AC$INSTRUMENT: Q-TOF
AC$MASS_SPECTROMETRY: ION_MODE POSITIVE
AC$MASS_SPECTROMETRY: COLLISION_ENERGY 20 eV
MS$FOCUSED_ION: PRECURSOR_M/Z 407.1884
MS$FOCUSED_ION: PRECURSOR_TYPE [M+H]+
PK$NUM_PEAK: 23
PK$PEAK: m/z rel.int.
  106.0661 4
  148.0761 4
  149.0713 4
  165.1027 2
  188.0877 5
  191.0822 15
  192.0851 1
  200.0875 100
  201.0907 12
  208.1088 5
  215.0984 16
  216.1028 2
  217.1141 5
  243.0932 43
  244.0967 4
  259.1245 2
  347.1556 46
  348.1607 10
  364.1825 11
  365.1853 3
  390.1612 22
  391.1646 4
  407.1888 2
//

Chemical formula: C23H23FN4O2. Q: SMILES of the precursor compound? c1c(F)ccc2c(C3=CCN(C(=O)CC(NC(N)=O)c4ccccc4)CC3)c[nH]c12.
